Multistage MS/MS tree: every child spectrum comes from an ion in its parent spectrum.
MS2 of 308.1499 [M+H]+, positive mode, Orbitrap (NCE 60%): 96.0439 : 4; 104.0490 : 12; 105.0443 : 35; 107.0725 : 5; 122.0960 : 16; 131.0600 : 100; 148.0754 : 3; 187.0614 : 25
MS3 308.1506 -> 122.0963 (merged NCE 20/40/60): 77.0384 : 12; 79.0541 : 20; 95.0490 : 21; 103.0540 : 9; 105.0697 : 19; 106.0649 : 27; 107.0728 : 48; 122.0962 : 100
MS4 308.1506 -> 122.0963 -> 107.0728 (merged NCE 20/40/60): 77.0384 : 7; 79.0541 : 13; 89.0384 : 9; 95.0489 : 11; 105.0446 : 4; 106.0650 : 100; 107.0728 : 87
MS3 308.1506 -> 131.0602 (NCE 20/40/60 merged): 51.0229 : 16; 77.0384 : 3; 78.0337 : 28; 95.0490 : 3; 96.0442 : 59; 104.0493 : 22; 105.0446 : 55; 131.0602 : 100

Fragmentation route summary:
C17H18N5O+ -(C9H6N4O)-> C8H12N+ -(CH3)-> C7H9N+
{"formula": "C17H17N5O", "smiles": "Cc1cc(C)cc(NC(=O)Cc2nc(-c3ccccn3)n[nH]2)c1", "name": "N~1~-(3,5-DIMETHYLPHENYL)-2-[3-(2-PYRIDYL)-1H-1,2,4-TRIAZOL-5-YL]ACETAMIDE"}
